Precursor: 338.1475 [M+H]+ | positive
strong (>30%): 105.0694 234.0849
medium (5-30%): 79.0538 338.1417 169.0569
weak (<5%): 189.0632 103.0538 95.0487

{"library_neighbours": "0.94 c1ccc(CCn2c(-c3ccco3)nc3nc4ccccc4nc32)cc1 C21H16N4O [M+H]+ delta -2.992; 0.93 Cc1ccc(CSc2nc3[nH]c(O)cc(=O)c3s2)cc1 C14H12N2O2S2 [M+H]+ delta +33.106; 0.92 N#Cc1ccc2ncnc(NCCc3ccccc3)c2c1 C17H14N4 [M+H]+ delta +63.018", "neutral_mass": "337.1402", "formula": "C17H18F3N3O", "fragments": "234.0849 C9H11F3N3O+; 189.0632 C8H8F3N2+; 169.0569 C8H7F2N2+; 105.0694 C8H9+; 79.0538 C6H7+", "name": "2-[5-cyclopropyl-3-(trifluoromethyl)-1H-pyrazol-1-yl]-N-(1-phenylethyl)acetamide", "smiles": "FC(F)(F)c1cc(C2CC2)n(CC(=O)NC(C)c2ccccc2)n1", "instrument": "Orbitrap ID-X", "collision_energy": "NCE 15/20/60 merged"}
